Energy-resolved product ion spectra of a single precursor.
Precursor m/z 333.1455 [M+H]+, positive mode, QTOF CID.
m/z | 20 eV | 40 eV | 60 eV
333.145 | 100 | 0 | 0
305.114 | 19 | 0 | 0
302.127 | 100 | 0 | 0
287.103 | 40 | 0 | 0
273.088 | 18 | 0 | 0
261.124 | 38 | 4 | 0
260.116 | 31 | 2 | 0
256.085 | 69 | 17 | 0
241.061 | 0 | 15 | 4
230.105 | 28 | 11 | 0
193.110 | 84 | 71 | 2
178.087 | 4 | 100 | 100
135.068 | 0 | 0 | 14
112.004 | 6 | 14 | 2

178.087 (C10H12NO2+) becomes the base peak at high energy, while 333.145 (C17H21N2O5+) holds that role at low energy.
Q: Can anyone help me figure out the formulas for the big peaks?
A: 305.114 C15H17N2O5+, 302.127 C16H18N2O4+, 287.103 C15H15N2O4+, 273.088 C14H13N2O4+, 261.124 C14H17N2O3+, 260.116 C14H16N2O3+, 256.085 C14H12N2O3+, 241.061 C13H9N2O3+
Q: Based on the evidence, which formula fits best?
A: C17H20N2O5
Q: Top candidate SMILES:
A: CCOc1nc(C(=O)N2CCCc3cc(OC)cc(OC)c32)co1
Q: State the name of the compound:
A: 1-(2-ethoxy-1,3-oxazole-4-carbonyl)-6,8-dimethoxy-1,2,3,4-tetrahydroquinoline
